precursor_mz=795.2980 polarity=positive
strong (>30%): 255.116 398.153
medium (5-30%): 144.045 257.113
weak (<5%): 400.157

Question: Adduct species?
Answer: [2M+H]+
Question: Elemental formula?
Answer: C21H23N3O3S
Question: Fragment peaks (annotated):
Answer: 398.153 C21H24N3O3S+, 255.116 C12H19N2O2S+, 144.045 C9H6NO+
Question: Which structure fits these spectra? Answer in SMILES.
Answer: Cc1ccc(S(=O)(=O)N2CCCN(C(=O)c3c[nH]c4ccccc34)CC2)cc1
Question: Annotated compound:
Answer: 3-[4-(4-methylbenzenesulfonyl)-1,4-diazepane-1-carbonyl]-1H-indole
Question: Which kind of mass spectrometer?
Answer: Bruker timsTOF Pro 2
Question: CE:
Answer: 40 eV
Question: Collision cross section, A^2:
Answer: 280.2
